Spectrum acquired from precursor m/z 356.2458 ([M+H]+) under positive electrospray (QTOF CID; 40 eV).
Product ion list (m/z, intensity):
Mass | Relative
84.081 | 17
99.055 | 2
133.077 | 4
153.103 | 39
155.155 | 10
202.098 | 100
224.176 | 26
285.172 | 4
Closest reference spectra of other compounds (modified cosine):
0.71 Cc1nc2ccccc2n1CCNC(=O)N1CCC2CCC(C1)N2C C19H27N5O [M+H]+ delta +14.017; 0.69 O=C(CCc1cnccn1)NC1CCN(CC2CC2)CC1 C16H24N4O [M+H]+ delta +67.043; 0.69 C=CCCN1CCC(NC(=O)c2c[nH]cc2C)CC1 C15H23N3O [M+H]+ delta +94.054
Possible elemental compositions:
C18H34N3O2P (-1.0 ppm), C20H29N5O (+3.7 ppm), C19H33NO5 (+7.5 ppm), C14H34ClN5O3 (+9.9 ppm); 18 CHNOPSFCl formulas within 10 ppm
What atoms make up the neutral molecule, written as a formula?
C20H29N5O
Product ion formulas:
224.176 C12H22N3O+, 202.098 C11H12N3O+, 155.155 C9H19N2+, 153.103 C8H13N2O+, 84.081 C5H10N+
Lost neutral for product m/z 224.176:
C8H8N2
Any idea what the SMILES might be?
Cc1nc2ccccc2n1CCNC(=O)N1CCCC1CN1CCCC1
